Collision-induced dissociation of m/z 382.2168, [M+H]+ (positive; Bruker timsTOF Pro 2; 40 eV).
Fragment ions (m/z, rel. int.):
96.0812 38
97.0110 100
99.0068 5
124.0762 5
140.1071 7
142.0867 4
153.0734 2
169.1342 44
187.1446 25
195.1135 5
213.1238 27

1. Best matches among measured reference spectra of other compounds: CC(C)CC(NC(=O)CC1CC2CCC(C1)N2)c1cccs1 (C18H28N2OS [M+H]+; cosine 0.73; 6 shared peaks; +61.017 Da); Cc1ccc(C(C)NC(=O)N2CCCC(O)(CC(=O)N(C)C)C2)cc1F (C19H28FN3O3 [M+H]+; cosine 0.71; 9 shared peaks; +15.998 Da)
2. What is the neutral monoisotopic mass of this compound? 381.2086
3. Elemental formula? C19H31N3O3S
4. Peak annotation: 169.1342 C9H17N2O+, 97.0110 C5H5S+, 96.0812 C6H10N+
5. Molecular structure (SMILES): CC(C)CC(NC(=O)N1CCCC(O)(CC(=O)N(C)C)C1)c1cccs1
